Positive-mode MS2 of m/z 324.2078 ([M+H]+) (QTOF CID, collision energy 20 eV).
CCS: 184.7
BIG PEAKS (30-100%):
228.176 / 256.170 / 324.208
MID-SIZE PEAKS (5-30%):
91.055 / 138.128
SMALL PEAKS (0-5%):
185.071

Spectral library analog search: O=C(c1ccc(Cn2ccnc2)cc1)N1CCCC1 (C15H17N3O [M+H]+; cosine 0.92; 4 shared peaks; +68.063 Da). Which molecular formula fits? C20H25N3O. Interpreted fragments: 256.170 C17H22NO+, 228.176 C16H22N+, 185.071 C11H9N2O+, 138.128 C9H16N+, 91.055 C7H7+. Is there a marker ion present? 91.055 = benzyl/tropylium. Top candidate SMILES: O=C(c1ccc(Cn2cccn2)cc1)N1CCCC2CCCCC21.
